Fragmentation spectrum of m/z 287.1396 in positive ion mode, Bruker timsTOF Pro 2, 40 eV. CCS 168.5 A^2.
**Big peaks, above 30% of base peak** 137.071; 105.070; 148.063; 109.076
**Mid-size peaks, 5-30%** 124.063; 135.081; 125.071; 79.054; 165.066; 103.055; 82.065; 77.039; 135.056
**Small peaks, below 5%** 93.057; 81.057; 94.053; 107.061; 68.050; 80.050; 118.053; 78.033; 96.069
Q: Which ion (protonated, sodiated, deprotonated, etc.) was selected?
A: [M+H]+
Q: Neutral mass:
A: 286.1317
Q: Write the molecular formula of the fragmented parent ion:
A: C16H19N2O3+
Q: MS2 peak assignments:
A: 148.063 C8H8N2O+; 137.071 C7H9N2O+; 135.081 C9H11O+; 125.071 C6H9N2O+; 124.063 C6H8N2O+; 109.076 C6H9N2+; 105.070 C8H9+; 79.054 C6H7+
Q: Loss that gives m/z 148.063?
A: C8H11O2
Q: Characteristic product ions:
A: 77.039 = phenyl
Q: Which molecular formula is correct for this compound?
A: C16H18N2O3
Q: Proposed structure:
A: Cc1cccc(C)c1OCC(=O)Nc1cccn(C)c1=O
